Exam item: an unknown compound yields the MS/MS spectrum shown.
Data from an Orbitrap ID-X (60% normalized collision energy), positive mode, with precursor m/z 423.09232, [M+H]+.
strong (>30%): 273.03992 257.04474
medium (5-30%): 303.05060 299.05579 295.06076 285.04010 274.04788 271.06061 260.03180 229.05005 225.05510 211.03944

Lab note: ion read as [M+H]+, so M = 423.09232 - 1.0073 = 422.0850 Da.
Within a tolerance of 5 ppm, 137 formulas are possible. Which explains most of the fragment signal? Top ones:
C19H18O11 +0.3 ppm, 97%
C14H15N8O6P -0.4 ppm, 93%
C12H19Cl2F3N6O3 +0.6 ppm, 95%
C13H11FN10O6 +0.8 ppm, 94%
Preferred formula C19H18O11 -- +0.3 ppm, RDBE 11, strongest fragment support.
Top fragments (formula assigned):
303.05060 C15H11O7+, loss of C4H8O4
299.05579 C16H11O6+, loss of C3H8O5
273.03992 C14H9O6+, loss of C5H10O5
271.06061 C15H11O5+, loss of C4H8O6
257.04474 C14H9O5+, loss of C5H10O6
Natural-product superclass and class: Shikimates and Phenylpropanoids > Xanthones > Plant xanthones
The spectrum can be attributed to Mangiferin, C19H18O11, O=c1c2cc(O)c(O)cc2oc2cc(O)c(C3OC(CO)C(O)C(O)C3O)c(O)c12.
